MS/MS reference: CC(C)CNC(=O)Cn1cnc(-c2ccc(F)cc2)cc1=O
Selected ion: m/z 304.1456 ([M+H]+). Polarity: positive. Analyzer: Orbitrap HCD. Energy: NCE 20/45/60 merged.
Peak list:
tall, above 30% of base peak: 191.0614 [C10H8FN2O+], 304.1454 [C16H19FN3O2+]
medium, 5-30%: 55.0178 [C3H3O+], 57.0698 [C4H9+], 72.0806 [C4H10N+], 86.0963 [C5H12N+], 114.0912 [C6H12NO+], 121.0447, 164.0506, 203.0614 [C11H8FN2O+], 221.0721, 231.0563 [C12H8FN2O2+]
short, below 5%: 55.0542 [C4H7+], 109.0447 [C7H6F+]
